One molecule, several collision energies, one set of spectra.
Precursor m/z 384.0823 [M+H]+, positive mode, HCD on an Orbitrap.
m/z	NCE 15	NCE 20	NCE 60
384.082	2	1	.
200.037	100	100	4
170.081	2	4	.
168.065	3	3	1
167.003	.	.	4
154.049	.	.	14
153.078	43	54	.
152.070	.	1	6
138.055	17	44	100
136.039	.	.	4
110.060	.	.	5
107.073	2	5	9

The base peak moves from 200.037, C8H10NO3S+, at the lowest energy to 138.055, C7H8NO2+, at the highest.
1. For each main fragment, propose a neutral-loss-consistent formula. 200.037 C8H10NO3S+, 153.078 C8H11NO2+, 138.055 C7H8NO2+
2. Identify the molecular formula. C16H15F2N3O4S
3. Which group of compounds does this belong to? Sulfinylbenzimidazoles
4. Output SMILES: COc1ccnc(C[S+]([O-])c2nc3ccc(OC(F)F)cc3[nH]2)c1OC
5. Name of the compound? pantoprazole
